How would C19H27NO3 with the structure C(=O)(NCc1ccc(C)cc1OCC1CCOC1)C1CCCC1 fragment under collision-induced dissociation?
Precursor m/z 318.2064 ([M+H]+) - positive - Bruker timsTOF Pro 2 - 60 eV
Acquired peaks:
tall (> 30 %) at m/z 77.039 [C6H5+],79.055 [C6H7+],91.055 [C7H7+],105.071 [C8H9+],129.071 [C10H9+],135.081 [C9H11O+],146.074 [C10H10O+],157.066 [C11H9O+],172.089 [C12H12O+].
medium (5–30 %) at m/z 83.049 [C5H7O+],107.086 [C8H11+],171.081 [C12H11O+].
Ion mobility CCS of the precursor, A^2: 177.9
